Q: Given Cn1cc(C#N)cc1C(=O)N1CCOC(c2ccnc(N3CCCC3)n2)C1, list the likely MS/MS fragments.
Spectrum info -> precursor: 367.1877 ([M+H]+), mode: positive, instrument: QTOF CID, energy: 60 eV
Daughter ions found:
> 78.0348; 14
> 105.0456; 28
> 108.0565; 11
> 122.0720; 4
> 132.0569; 6
> 133.0407; 100
> 136.0517; 2
> 138.0671; 2
> 150.0673; 29
> 176.0828; 4
> 178.0984; 4
> 190.0990; 8
> 192.1143; 9
CCS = 186.6
